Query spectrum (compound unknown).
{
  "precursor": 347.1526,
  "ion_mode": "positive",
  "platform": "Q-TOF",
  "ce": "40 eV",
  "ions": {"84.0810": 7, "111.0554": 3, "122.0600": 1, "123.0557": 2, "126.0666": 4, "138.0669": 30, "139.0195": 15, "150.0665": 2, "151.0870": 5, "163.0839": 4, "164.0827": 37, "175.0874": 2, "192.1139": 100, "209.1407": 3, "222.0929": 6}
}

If [M+H]+ is correct, the neutral compound is 347.1526 - 1.0073 = 346.1453 Da.
69 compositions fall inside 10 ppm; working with C17H19FN4O3 (+3.5 ppm; RDBE 10).
Here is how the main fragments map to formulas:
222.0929 C12H13FNO2+, loss of C5H7N3O
151.0870 C8H11N2O+, loss of C9H9FN2O2
139.0195 C7H4FO2+, loss of C10H16N4O
126.0666 C5H8N3O+, loss of C12H12FNO2
84.0810 C5H10N+, loss of C12H10FN3O3; tetrahydropyridinium (piperidine type)
Which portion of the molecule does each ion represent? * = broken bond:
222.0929 *CCCC(C*)NC(=O)c1c(O)cccc1F
139.0195 *C(=O)c1c(O)cccc1F
126.0666 *N(*)c1nccn(C)c1=O
84.0810 *C1CCCN(*)C1
Note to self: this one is Cn1ccnc(N2CCCC(NC(=O)c3c(O)cccc3F)C2)c1=O, C17H19FN4O3.
